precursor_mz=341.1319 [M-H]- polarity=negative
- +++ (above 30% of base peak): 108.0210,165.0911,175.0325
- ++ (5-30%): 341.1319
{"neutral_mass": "342.1402", "formula": "C19H22N2O2S", "smiles": "CCC(C)Oc1ccc(OCCSc2nc3ccccc3[nH]2)cc1", "name": "4-(2-benzimidazol-2-ylthioethoxy)-1-(methylpropoxy)benzene", "instrument": "Orbitrap ID-X", "collision_energy": "NCE 15"}
